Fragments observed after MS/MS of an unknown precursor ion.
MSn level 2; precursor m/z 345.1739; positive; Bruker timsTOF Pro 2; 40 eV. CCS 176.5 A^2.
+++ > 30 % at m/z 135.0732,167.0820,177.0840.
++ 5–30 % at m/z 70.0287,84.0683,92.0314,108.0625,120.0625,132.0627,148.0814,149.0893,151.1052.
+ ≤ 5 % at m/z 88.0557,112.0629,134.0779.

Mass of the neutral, [M+H]+ basis: 345.1739 - 1.0073 = 344.1666 Da
Taking C15H22F2N4O3 from the 53 candidates at 10 ppm (+1.8 ppm error, RDBE 6).
Here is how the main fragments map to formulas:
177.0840 C7H11F2N2O+, loss of C8H12N2O2
167.0820 C8H11N2O2+, loss of C7H12F2N2O
151.1052 C6H13F2N2+, loss of C9H10N2O3
149.0893 C6H11F2N2+, loss of C9H12N2O3
148.0814 C6H10F2N2+, loss of C9H13N2O3
135.0732 C5H9F2N2+, loss of C10H14N2O3
108.0625 C4H8F2N+, loss of C11H15N3O3
Fragments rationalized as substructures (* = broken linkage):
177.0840 *C(=O)N1CCN(CC(F)F)CC1
167.0820 *C(=O)Nc1cc(C(C)(C)C)on1
151.1052 *N1CCN(CC(F)F)CC1
149.0893 *N1CCN(CC(F)F)CC1
Compound: CC(C)(C)c1cc(NC(=O)C(=O)N2CCN(CC(F)F)CC2)no1; Formula: C15H22F2N4O3
